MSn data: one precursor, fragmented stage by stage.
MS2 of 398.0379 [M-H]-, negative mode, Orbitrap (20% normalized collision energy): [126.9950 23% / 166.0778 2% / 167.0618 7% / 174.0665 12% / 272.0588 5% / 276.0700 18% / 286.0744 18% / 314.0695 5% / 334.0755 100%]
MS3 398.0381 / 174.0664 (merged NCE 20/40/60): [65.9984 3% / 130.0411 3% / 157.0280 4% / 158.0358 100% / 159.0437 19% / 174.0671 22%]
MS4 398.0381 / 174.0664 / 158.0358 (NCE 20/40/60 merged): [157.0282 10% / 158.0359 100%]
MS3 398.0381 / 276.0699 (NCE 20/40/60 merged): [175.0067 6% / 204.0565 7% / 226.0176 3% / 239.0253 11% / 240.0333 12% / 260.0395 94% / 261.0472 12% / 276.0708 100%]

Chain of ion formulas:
C16H14ClFN3O4S-, minus C7H6ClFO3S gives C9H8N3O-, minus CH4 gives C8H4N3O-
formula	C16H15ClFN3O4S
smiles	CN1c2cc(F)c(NC(=O)COc3ccc(Cl)cc3)cc2N(C)S1(=O)=O
